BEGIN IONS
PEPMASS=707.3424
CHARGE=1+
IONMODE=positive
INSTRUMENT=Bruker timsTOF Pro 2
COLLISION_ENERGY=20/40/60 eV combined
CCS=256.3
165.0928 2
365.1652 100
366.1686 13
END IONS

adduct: [2M+Na]+
neutral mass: 342.1755
formula: C17H24F2N2O3
precursor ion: C34H48F4N4NaO6+
smiles: N(C(=O)N1CCC(F)(F)CC1C)C(C)c1ccc(OC)cc1OC
